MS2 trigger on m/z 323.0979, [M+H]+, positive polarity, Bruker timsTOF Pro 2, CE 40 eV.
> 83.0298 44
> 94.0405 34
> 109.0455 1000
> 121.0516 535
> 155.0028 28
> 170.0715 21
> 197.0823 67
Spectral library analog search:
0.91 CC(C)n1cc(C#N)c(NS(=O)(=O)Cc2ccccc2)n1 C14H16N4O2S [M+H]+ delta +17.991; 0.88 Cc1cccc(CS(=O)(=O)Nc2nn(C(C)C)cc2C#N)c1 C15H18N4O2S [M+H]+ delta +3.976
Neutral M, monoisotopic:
322.0900
What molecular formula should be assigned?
C14H15FN4O2S
Composition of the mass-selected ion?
C14H16FN4O2S+
Annotate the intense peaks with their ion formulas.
109.0455 C7H6F+; 94.0405 C4H4N3+
List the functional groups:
nitrile, sulfonamide, benzene ring, pyrazole, aryl fluoride
Library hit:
N-[4-cyano-1-(propan-2-yl)-1H-pyrazol-3-yl]-1-(2-fluorophenyl)methanesulfonamide
Inferred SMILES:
CC(C)n1cc(C#N)c(NS(=O)(=O)Cc2ccccc2F)n1
